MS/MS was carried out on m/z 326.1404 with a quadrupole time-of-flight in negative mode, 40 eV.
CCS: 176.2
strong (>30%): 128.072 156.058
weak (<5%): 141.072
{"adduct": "[M-H]-", "neutral_mass": "327.1471", "candidate_formulas": "C19H21NO4 (+1.9 ppm), C11H25N3O6S (+3.9 ppm), C14H21F4NO3 (+5.9 ppm), C9H20ClF2N9 (-6.6 ppm), C14H27F2NOS2 (-7.8 ppm); 38 CHNOPSFCl formulas within 10 ppm", "formula": "C19H21NO4", "fragments": "156.058 C11H8O-, 128.072 C6H10NO2-", "name": "1-[2-(7-methoxynaphthalen-1-yl)acetyl]-3-methylpyrrolidine-3-carboxylic acid", "smiles": "COc1ccc2cccc(CC(=O)N3CCC(C)(C(=O)O)C3)c2c1"}
